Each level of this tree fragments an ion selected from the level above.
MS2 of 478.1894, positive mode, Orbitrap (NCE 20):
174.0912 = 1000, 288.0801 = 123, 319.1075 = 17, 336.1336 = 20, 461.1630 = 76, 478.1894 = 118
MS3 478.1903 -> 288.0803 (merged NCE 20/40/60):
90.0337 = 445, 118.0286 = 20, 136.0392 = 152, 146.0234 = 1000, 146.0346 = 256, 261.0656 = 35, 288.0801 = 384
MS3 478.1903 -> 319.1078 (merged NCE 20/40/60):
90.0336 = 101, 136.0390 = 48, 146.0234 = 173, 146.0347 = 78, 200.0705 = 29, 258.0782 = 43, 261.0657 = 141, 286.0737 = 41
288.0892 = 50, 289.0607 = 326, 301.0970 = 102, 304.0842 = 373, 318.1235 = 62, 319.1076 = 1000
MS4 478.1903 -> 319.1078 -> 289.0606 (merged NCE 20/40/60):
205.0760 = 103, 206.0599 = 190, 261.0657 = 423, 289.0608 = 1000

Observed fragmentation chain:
C25H28N5O3S+ -(C11H14N2O)-> C14H14N3O2S+
C25H28N5O3S+ -(C6H13N3S)-> C19H15N2O3+ -(C2H6)-> C17H9N2O3+
1. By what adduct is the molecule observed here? [M+H]+
2. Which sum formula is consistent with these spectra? C25H27N5O3S
3. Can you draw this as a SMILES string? N(CCc1c[nH]c2ccc(OC)cc12)C(=O)c1cccc(NC(=O)c2nnc(CC(C)C)s2)c1
4. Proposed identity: N-(3-{[2-(5-METHOXY-1H-INDOL-3-YL)ETHYL]CARBAMOYL}PHENYL)-5-(2-METHYLPROPYL)-1,3,4-THIADIAZOLE-2-CARBOXAMIDE
